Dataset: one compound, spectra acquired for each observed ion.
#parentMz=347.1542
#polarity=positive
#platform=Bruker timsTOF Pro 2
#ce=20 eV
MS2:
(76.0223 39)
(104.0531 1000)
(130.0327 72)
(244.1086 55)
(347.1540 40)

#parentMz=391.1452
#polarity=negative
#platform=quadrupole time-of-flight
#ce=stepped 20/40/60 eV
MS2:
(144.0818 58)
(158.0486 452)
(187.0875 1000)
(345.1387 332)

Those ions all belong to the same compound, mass 346.1469 from 347.1542 as [M+H]+; 346.1470 from 391.1452 as [M+HCOO]-.
1. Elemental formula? C17H22N4O2S
2. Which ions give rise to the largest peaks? from the [M+HCOO]- precursor, 345.1387 C17H21N4O2S-, 187.0875 C11H11N2O-
3. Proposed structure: CCc1noc(-c2ccc(CCNC(=O)N3CCSCC3)cc2)n1
